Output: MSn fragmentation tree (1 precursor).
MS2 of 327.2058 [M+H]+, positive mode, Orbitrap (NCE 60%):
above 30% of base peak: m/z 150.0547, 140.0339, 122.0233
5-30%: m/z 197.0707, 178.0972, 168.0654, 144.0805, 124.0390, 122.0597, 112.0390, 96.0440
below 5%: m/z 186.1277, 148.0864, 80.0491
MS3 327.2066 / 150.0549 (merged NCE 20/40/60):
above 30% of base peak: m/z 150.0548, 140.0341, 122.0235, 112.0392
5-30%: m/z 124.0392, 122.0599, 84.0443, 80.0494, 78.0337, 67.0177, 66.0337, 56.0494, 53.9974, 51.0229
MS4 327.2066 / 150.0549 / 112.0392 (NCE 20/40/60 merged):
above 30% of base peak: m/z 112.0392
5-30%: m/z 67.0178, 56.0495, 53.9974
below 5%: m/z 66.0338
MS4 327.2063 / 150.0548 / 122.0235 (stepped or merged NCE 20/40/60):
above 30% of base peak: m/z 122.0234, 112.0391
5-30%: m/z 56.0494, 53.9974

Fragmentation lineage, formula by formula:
C20H27N2O2+, minus C12H19N gives C8H8NO2+, minus C3H2 gives C5H6NO2+
C20H27N2O2+, minus C12H19N gives C8H8NO2+, minus C2H4 gives C6H4NO2+
formula: C20H26N2O2
name: N-(2,6-diisopropylphenyl)-2-ethoxynicotinamide
smiles: CCOc1ncccc1C(=O)Nc1c(C(C)C)cccc1C(C)C
